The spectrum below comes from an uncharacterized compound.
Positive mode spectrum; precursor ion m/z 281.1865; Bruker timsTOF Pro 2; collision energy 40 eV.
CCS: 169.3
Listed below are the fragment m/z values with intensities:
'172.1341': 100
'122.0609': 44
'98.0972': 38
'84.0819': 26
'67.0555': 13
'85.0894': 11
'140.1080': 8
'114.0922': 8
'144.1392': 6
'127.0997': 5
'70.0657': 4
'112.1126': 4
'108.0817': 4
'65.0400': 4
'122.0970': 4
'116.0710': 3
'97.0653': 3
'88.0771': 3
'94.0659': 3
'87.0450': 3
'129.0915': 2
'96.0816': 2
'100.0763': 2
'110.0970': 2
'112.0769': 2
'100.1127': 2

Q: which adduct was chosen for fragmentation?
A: [M+H]+
Q: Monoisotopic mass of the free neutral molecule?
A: 280.1787
Q: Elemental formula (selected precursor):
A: C15H25N2O3+
Q: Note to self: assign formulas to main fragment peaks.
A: 172.1341 C9H18NO2+, 122.0609 C7H8NO+, 98.0972 C6H12N+
Q: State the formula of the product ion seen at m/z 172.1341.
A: C9H18NO2+
Q: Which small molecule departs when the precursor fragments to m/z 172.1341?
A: C6H7NO
Q: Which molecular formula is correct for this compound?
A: C15H24N2O3
Q: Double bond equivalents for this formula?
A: 5
Q: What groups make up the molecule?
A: methoxy, tertiary amine, morpholine
Q: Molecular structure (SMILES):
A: C1CC1c1cnc(CN2CC(COC)OC(C)(C)C2)o1
